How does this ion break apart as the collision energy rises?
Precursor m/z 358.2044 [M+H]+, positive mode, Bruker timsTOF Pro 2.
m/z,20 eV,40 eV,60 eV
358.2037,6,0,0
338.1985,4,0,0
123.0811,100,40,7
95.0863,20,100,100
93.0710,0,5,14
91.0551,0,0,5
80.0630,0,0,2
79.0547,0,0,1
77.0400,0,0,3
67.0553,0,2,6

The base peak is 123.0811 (C8H11O+) when the collision energy is low and 95.0863 (C7H11+) when it is high.
FRAGMENTS: 123.0811 C8H11O+; 95.0863 C7H11+
FORMULA: C19H24FN5O
SMILES: CC1(F)CN(C(=O)C23CCCCC2C3)CCN(c2cnc(C#N)cn2)C1
